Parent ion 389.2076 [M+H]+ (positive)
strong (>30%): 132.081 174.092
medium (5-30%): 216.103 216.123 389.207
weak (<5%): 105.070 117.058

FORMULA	C21H28N2O5
FRAGMENTS	216.103 C13H14NO2+; 174.092 C11H12NO+; 132.081 C9H10N+
RDBE	9
SMILES	COC(C(=O)O)C1CCN(C(=O)CC2c3ccccc3CCN2C(C)=O)CC1
INSTRUMENT	Bruker timsTOF Pro 2
COLLISION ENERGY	20/40/60 eV combined
CCS	192.2
